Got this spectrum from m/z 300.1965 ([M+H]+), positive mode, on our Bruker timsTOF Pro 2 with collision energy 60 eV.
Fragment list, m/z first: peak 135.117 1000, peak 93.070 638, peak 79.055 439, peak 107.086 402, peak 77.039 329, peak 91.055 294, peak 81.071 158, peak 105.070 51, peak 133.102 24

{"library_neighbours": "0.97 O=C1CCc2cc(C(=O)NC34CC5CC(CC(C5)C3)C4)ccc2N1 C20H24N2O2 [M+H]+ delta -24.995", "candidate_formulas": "C12H25N7S (0.0 ppm), C10H27FN5O2P (+2.0 ppm), C19H25NO2 (+2.3 ppm), C9H23F2N7O2 (+3.7 ppm), C14H25F4NO (+6.7 ppm); 14 CHNOPSFCl formulas within 10 ppm", "formula": "C19H25NO2", "fragments": "135.117 C10H15+, 107.086 C8H11+, 93.070 C7H9+, 79.055 C6H7+, 77.039 C6H5+", "smiles": "CC(Oc1ccccc1)C(=O)NC12CC3CC(CC(C3)C1)C2"}
